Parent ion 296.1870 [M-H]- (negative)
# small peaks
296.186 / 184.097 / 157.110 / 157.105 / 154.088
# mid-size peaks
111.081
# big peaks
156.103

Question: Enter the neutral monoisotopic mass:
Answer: 297.1940
Question: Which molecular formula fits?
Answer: C16H27NO4
Question: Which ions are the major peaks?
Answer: 156.103 C8H14NO2-, 154.088 C8H12NO2-, 111.081 C7H11O-
Question: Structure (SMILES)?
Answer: O=C(O)CCC1CCCN(C(=O)C(O)C2CCCCC2)C1
Question: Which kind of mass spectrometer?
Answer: Bruker timsTOF Pro 2
Question: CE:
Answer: 40 eV
Question: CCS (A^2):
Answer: 173.2
